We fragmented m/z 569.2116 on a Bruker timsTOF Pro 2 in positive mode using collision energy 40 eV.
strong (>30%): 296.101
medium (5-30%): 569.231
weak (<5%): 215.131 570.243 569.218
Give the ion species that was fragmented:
[2M+Na]+
Molecular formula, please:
C14H15N3O3
Interpreted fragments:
296.101 C14H15N3NaO3+
